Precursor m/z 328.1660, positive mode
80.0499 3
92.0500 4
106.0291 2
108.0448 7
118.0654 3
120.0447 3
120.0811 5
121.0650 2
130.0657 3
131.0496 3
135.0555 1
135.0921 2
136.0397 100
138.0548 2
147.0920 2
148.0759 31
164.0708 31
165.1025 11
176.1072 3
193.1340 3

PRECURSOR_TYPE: [M+H]+
Neutral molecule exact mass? 327.1583
Determine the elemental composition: C18H21N3O3
Note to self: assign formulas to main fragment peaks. 164.0708 C9H10NO2+, 148.0759 C9H10NO+, 136.0397 C7H6NO2+
Detected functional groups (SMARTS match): amide, pyridine
SMILES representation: Cc1ccc(C(=O)NC2CCOC2c2cccnc2)c(OCC)n1
Which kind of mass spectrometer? Bruker timsTOF Pro 2
Energy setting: 40 eV
CCS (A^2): 184.2
